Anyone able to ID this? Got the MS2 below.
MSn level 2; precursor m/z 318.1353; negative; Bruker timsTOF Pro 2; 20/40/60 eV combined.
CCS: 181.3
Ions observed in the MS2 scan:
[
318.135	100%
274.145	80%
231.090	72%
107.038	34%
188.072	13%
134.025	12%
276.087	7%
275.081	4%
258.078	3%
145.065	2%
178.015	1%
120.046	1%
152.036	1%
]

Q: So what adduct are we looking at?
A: [M-H]-
Q: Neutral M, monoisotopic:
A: 319.1420
Q: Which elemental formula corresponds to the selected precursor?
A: C17H20NO5-
Q: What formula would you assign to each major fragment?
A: 274.145 C16H20NO3-, 231.090 C13H13NO3-, 188.072 C11H10NO2-, 134.025 C7H4NO2-, 107.038 C6H5NO-
Q: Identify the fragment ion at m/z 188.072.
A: C11H10NO2-
Q: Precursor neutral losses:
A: CO2 (carbon dioxide) to 274.145
Q: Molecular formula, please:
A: C17H21NO5
Q: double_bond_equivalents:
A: 8
Q: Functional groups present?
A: carboxylic acid, amide, benzene ring
Q: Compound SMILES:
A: CC(C)Oc1ccc(C(=O)O)cc1NC(=O)C1CC2CCC1O2
